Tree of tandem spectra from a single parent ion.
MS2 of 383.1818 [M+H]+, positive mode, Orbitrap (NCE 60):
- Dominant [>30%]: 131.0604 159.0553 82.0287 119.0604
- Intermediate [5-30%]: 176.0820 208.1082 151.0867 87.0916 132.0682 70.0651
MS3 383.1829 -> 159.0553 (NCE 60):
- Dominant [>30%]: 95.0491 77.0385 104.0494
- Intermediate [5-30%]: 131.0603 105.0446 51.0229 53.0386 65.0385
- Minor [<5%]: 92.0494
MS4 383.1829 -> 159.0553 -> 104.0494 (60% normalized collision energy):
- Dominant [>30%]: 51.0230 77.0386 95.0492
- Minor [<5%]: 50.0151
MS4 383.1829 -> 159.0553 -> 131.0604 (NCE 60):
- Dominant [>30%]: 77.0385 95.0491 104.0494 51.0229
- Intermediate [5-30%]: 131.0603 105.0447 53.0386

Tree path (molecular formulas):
C19H23N6O3+ -(C10H16N4O2)-> C9H7N2O+ -(C2HNO)-> C7H6N+
C19H23N6O3+ -(C10H16N4O2)-> C9H7N2O+ -(CO)-> C8H7N2+
1. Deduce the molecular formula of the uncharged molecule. C19H22N6O3
2. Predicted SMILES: Cn1c(N2CCC(NC(=O)Cn3cnc4ccccc43)C2)cc(=O)n(C)c1=O
